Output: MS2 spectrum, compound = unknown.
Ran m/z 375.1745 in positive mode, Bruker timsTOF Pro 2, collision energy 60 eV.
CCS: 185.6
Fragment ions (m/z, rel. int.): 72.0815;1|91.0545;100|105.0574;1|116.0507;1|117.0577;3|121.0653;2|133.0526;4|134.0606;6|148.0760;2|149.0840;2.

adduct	[M+H]+
formula	C20H26N2O3S
smiles	COc1ccc(C(CNS(=O)(=O)Cc2ccccc2)N2CCCC2)cc1
